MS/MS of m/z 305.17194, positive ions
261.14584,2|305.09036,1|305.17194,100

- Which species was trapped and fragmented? [M+H]+
- Formula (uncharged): C14H20N6O2
- Which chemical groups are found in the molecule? morpholine, pyrazole, pyrimidine
- Any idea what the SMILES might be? Cn1ncc2c(N3CCOCC3)nc(N3CCOCC3)nc21
- MS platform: Orbitrap ID-X
- Collision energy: 20% (normalized)
